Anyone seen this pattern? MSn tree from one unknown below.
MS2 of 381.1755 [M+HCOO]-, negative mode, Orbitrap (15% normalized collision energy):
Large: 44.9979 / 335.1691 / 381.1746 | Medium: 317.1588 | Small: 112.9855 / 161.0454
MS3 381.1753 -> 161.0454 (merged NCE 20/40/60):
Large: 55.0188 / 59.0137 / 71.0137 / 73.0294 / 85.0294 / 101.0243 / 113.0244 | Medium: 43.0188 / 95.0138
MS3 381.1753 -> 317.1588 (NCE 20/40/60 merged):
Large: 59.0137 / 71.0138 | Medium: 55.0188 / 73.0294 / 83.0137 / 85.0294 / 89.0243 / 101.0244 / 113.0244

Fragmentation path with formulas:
C16H29O10- -(C10H20O5)-> C6H9O5-
C16H29O10- -(CH4O3)-> C15H25O7-
{"formula": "C15H28O8", "class": "Lipids and lipid-like molecules > Fatty Acyls > Fatty acyl glycosides", "smiles": "C=CC(CO)C(CCO)CCOC1OC(CO)C(O)C(O)C1O"}
